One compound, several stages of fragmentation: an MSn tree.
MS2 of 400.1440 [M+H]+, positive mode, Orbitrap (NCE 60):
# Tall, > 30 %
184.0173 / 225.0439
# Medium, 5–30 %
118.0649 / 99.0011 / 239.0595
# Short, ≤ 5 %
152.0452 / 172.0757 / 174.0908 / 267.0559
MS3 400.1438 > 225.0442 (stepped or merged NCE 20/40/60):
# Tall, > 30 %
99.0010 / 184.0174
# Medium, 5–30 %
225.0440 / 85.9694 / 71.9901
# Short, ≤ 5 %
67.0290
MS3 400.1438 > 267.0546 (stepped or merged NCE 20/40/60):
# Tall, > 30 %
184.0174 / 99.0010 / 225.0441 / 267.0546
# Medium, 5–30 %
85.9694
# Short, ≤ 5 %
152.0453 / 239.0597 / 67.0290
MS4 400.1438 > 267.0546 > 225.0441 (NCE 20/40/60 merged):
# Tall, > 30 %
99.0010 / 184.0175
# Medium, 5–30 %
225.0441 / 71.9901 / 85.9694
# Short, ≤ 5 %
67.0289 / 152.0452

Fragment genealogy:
C19H22N5O3S+ -(C11H13NO)-> C8H9N4O2S+
C19H22N5O3S+ -(C9H11N)-> C10H11N4O3S+ -(C2H2O)-> C8H9N4O2S+
formula: C19H21N5O3S
smiles: c1ccc2c(c1)CCCN2C(=O)CSc1nc2c(=O)n(C)c(=O)n(C)c2n1C
